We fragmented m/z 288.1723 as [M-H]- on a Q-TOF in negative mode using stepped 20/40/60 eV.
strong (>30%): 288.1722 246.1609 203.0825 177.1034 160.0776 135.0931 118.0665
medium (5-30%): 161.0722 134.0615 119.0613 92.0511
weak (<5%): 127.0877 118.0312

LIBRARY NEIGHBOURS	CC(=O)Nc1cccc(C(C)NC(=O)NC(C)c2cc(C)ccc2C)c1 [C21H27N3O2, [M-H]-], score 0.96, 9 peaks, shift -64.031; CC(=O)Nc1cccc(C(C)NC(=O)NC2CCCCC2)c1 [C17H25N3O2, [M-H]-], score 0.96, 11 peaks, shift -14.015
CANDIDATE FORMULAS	C16H23N3O2 (+1.9 ppm), C14H28NO3P (-3.8 ppm), C9H20FN9O (+7.2 ppm); 9 CHNOPSFCl formulas within 10 ppm
FORMULA	C16H23N3O2
FRAGMENTS	246.1609 C14H20N3O-, 203.0825 C11H11N2O2-, 177.1034 C10H13N2O-, 161.0722 C9H9N2O-, 160.0776 C10H10NO-, 135.0931 C8H11N2-, 118.0665 C8H8N-, 92.0511 C6H6N-
SMILES	CC(=O)Nc1cccc(C(C)NC(=O)NCC2CCC2)c1
NAME	N-[3-(1-{[(cyclobutylmethyl)carbamoyl]amino}ethyl)phenyl]acetamide
